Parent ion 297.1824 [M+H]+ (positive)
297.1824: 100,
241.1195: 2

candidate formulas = C18H23F3 (-0.2 ppm), C13H29O5P (-0.5 ppm), C16H20N6 (+0.6 ppm), C13H21FN6O (-3.3 ppm), C15H30ClFS (+3.5 ppm); 10 CHNOPSFCl formulas within 5 ppm
formula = C16H20N6
precursor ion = C16H21N6+
smiles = CC(C)Cn1ncc(Nc2ncnc3[nH]ccc23)c1C1CC1
instrument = Orbitrap ID-X
collision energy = NCE 20
